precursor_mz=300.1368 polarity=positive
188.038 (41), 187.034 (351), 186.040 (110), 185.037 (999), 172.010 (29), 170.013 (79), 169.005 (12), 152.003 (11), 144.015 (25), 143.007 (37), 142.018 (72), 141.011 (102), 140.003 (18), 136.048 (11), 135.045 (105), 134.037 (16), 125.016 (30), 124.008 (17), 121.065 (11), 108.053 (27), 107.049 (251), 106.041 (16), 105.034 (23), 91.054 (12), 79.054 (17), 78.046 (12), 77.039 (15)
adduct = [M+H]+
neutral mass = 299.1288
candidate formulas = C15H22ClNO3 (+2.3 ppm), C11H15F2N7O (-3.6 ppm), C13H19ClFN5 (-5.9 ppm); 30 CHNOPSFCl formulas within 10 ppm
formula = C15H22ClNO3
smiles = COc1ccc(CNC2CCC(O)CC2)c(Cl)c1OC
name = 4-{[(2-chloro-3,4-dimethoxyphenyl)methyl]amino}cyclohexan-1-ol
instrument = Bruker timsTOF Pro 2
collision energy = 40 eV
ccs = 172.2
